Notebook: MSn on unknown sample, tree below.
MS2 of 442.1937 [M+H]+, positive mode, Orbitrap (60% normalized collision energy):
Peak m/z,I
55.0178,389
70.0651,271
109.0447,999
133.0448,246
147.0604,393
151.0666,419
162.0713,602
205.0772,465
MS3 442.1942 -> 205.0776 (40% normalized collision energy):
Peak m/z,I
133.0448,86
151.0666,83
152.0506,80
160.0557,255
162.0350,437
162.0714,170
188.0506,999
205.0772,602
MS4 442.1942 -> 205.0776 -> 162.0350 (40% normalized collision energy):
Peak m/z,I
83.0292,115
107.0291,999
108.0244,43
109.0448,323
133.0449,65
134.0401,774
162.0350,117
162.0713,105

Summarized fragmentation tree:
C24H26F2N3O3+ -(C13H16FNO2)-> C11H10FN2O+ -(C2H5N)-> C9H5FNO+
Neutral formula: C24H25F2N3O3
Which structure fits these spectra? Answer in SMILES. Cc1cc(-c2noc(CCC(=O)N3CCCC3CC(O)c3ccc(F)cc3)n2)ccc1F
